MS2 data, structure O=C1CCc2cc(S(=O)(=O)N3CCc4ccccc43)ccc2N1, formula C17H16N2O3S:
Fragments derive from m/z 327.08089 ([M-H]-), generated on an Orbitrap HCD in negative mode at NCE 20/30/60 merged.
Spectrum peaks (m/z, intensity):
79.95688[79] (O3S-) / 145.05320[667] (C9H7NO-) / 148.04022[280] / 161.04781[873] / 209.01465[596] (C9H7NO3S-) / 327.08100[1000] (C17H15N2O3S-)
